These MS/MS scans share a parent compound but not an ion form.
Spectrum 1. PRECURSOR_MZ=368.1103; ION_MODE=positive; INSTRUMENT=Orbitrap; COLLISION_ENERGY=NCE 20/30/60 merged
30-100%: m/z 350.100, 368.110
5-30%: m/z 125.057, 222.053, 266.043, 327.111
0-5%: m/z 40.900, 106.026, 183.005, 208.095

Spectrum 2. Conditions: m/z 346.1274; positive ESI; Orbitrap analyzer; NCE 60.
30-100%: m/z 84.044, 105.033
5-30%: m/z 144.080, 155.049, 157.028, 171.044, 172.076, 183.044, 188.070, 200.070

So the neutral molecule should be 345.1211 from 368.1103 as [M+Na]+; 345.1201 from 346.1274 as [M+H]+.
{"formula": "C18H19NO6", "fragments": "from the [M+H]+ precursor, 188.070 C11H10NO2+; 172.076 C11H10NO+; 171.044 C11H7O2+; 105.033 C7H5O+; 84.044 C4H6NO+", "smiles": "CC1=C(C(=O)OCC2CCCO2)C2(O)C(=O)c3ccccc3C2(O)N1"}
